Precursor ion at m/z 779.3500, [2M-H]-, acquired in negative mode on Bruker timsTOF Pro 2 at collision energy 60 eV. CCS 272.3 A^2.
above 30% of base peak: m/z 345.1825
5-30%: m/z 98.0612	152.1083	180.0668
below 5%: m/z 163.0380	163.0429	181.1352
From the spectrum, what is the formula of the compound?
C20H26N2O6
Annotated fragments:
345.1825 C19H25N2O4-; 180.0668 C9H10NO3-; 98.0612 C5H8NO-
Which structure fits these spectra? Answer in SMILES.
C1CN(C(=O)c2ccc(OC)cc2OC)CCC1NC(=O)C1(C(=O)O)CCC1
